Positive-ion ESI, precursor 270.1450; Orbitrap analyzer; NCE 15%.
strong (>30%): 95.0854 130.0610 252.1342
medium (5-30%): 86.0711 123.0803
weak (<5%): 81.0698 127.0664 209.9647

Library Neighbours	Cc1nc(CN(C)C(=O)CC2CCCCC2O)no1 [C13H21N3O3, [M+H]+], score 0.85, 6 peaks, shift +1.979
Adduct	[M+H]+
Formula	C12H19N3O4
Fragments	252.1342 C12H18N3O3+; 130.0610 C4H8N3O2+; 123.0803 C8H11O+; 95.0854 C7H11+; 86.0711 C3H8N3+
Smiles	O=C(CC1(O)CCCCC1)NCCc1nc(=O)o[nH]1
